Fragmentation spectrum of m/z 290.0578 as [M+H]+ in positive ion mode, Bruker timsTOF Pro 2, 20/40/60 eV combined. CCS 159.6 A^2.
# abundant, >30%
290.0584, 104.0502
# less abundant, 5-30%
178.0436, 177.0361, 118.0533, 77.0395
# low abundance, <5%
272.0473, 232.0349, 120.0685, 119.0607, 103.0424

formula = C11H10F3N3OS
smiles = [nH]1c(SCC(O)C(F)(F)F)nnc1-c1ccccc1
